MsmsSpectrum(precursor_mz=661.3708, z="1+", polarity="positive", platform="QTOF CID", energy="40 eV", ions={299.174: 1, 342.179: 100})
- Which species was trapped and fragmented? [2M+Na]+
- From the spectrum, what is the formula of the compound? C17H25N3O3
- Looking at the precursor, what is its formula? C34H50N6NaO6+
- Assigned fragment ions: 342.179 C17H25N3NaO3+
